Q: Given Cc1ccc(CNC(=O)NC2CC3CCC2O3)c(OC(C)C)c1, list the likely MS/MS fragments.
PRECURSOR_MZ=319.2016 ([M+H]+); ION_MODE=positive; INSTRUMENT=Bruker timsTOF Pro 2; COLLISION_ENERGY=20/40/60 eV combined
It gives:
# large, over 30%
121.0652; 163.1128
# medium, 5 to 30%
77.0390; 91.0547; 93.0702; 114.0918
# small, up to 5%
105.0705; 319.2024
Collision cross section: 178.5
